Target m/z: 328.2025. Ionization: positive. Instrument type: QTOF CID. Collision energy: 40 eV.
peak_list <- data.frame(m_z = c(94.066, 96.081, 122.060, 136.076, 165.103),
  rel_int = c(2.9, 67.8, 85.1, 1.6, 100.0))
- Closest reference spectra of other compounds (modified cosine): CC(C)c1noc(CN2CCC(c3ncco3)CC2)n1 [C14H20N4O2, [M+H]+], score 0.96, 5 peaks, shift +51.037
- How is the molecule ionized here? [M+H]+
- Candidate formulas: C11H27ClFN7O (+0.8 ppm), C19H25N3O2 (+1.7 ppm), C15H21N9 (+9.9 ppm); 27 CHNOPSFCl formulas within 10 ppm
- So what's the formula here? C19H25N3O2
- Which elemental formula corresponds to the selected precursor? C19H26N3O2+
- Assigned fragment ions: 165.103 C9H13N2O+; 122.060 C7H8NO+; 96.081 C6H10N+
- Please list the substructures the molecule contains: amide, tertiary amine, benzene ring, piperidine
- Which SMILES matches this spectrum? CC(C)c1ccccc1NC(=O)CN1CCC(c2ncco2)CC1
- Common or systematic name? 2-[4-(1,3-oxazol-2-yl)piperidin-1-yl]-N-[2-(propan-2-yl)phenyl]acetamide
